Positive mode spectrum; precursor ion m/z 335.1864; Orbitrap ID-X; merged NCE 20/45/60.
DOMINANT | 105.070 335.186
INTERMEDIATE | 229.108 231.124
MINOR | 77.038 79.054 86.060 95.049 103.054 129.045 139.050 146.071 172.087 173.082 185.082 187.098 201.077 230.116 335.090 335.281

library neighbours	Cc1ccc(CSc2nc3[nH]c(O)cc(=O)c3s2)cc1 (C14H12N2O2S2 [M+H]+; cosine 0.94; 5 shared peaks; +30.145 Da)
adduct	[M+H]+
candidate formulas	C20H22N4O (-0.7 ppm), C12H26N6O3S (+1.2 ppm), C8H25F2N8O2P (-4.5 ppm); 17 CHNOPSFCl formulas within 5 ppm
formula	C20H22N4O
smiles	Cc1ccc(CNc2nnc(N3CCOCC3)c3ccccc23)cc1
name	N-[(4-METHYLPHENYL)METHYL]-4-(MORPHOLIN-4-YL)PHTHALAZIN-1-AMINE
